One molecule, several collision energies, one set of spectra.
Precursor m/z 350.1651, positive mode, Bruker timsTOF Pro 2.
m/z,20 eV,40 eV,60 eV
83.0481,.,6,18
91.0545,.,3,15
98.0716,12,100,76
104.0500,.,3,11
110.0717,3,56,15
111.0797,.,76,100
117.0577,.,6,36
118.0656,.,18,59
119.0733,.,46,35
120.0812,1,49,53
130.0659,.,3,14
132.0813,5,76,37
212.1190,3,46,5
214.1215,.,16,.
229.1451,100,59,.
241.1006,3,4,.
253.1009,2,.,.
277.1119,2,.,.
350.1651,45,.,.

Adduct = [M+H]+
Formula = C16H23N5O2S
Smiles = CCc1nc(CNc2ccc(C)c(S(=O)(=O)NC3CC3)c2C)n[nH]1
